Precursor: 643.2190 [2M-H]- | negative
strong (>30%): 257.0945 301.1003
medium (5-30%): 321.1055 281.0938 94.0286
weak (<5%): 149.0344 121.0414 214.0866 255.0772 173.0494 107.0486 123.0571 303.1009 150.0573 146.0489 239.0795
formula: C16H16F2N2O3
precursor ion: C32H31F4N4O6-
groups: amide, phenol, benzene ring, pyridine
smiles: Cc1ccc(C(=O)NCc2cccc(OCC(F)F)n2)cc1O
name: N-{[6-(2,2-difluoroethoxy)pyridin-2-yl]methyl}-3-hydroxy-4-methylbenzamide
instrument: Bruker timsTOF Pro 2
collision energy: 60 eV
ccs: 239.6
